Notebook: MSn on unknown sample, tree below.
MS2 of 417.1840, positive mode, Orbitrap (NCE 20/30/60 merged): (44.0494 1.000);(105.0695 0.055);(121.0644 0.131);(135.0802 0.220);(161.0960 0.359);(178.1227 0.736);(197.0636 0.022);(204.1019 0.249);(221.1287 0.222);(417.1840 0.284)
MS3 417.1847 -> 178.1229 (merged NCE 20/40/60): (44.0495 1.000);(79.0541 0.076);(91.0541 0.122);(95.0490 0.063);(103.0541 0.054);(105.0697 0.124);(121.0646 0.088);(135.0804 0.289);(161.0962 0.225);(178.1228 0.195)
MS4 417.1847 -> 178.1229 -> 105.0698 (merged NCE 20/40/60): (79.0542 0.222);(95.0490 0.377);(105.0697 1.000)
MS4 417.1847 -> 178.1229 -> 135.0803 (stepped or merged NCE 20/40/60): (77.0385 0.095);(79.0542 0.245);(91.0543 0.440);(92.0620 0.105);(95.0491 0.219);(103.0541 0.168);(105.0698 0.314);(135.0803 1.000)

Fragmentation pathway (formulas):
C22H29N2O4S+ -(C11H13NO3S)-> C11H16NO+ -(C3H7NO)-> C8H9+
C22H29N2O4S+ -(C11H13NO3S)-> C11H16NO+ -(C2H5N)-> C9H11O+
adduct	[M+H]+
formula	C22H28N2O4S
smiles	c1cc(S(=O)(=O)CC)ccc1C(C)NC(=O)N1CCCc2cc(OC)ccc2C1
